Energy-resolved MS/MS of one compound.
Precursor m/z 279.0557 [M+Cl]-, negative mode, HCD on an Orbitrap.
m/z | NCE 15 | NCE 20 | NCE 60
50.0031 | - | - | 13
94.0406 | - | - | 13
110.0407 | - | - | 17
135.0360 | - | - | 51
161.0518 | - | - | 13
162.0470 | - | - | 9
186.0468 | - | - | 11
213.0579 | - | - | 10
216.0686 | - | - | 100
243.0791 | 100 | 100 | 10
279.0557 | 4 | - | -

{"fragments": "243.0791 C11H8FN6-; 110.0407 C6H5FN-", "formula": "C11H9FN6", "class": "Organoheterocyclic compounds > Pyrazolopyrimidines > Pyrazolo3,4-dpyrimidines", "smiles": "Nc1ncnc2n[nH]c(Nc3ccc(F)cc3)c12"}
